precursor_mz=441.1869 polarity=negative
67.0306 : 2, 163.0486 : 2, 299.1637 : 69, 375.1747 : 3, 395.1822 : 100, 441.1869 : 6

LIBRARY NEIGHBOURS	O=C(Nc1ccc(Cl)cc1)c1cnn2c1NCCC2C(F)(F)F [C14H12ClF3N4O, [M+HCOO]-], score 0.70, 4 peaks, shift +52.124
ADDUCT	[M+HCOO]-
NEUTRAL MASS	396.1885
FORMULA	C18H23F3N6O
FRAGMENTS	395.1822 C18H22F3N6O-
SMILES	CN1CCN(c2ncccc2CNC(=O)c2cnn(CCC(F)(F)F)c2)CC1
NAME	N-{[2-(4-methylpiperazin-1-yl)pyridin-3-yl]methyl}-1-(3,3,3-trifluoropropyl)-1H-pyrazole-4-carboxamide
INSTRUMENT	Bruker timsTOF Pro 2
COLLISION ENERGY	stepped 20/40/60 eV
CCS	206.5
